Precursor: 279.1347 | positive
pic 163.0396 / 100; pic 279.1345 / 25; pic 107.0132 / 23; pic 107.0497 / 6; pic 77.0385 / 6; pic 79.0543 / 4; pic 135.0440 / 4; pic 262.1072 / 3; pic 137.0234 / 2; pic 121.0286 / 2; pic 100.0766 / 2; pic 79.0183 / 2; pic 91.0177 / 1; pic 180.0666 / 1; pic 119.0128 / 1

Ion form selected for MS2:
[M+H]+
Elemental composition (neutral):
C14H18N2O4
Report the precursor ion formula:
C14H19N2O4+
MS2 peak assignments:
163.0396 C9H7O3+; 135.0440 C8H7O2+; 107.0497 C7H7O+; 107.0132 C6H3O2+; 79.0543 C6H7+; 77.0385 C6H5+
Anyone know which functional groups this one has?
amide, primary amine, benzene ring, morpholine
Propose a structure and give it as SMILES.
NCC1CN(C(=O)c2cccc3c2OCCO3)CCO1
Instrument:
Bruker timsTOF Pro 2
Collision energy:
stepped 20/40/60 eV
Collision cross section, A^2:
161.0
